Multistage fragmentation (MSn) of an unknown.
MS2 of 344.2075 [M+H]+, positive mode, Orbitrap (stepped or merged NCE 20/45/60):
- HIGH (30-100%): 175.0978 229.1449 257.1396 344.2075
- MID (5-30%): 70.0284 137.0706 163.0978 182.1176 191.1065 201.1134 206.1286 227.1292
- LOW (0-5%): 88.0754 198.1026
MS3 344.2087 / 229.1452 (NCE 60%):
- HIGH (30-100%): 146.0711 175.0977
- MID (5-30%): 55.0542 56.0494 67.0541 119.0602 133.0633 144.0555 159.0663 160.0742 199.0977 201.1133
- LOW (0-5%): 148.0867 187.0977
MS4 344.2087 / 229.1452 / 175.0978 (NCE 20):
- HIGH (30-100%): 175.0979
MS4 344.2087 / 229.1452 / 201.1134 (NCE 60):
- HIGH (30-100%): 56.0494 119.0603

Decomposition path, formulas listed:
C18H26N5O2+, minus C5H9NO2 gives C13H17N4+, minus C4H6 gives C9H11N4+
C18H26N5O2+, minus C5H9NO2 gives C13H17N4+, minus C2H4 gives C11H13N4+
What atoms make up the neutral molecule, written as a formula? C18H25N5O2
Candidate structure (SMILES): C(C)c1c[nH]c2ncnc(N3CCC(C(=O)N4CCOCC4)CC3)c12
